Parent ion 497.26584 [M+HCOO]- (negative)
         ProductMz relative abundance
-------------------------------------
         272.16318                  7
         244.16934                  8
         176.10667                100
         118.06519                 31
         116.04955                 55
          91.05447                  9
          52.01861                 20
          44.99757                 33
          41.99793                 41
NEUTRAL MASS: 452.2675
FORMULA: C27H36N2O4
PRECURSOR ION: C28H37N2O6-
FRAGMENTS: 52.01861 C3H2N-, 44.99757 CHO2-, 41.99793 CNO-
SMILES: CC(C)(C)c1ccc(C(=O)NC(CC(C)C)C(=O)NC(Cc2ccccc2)C(=O)OC)cc1
INSTRUMENT: Orbitrap ID-X
COLLISION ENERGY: 60% (normalized)
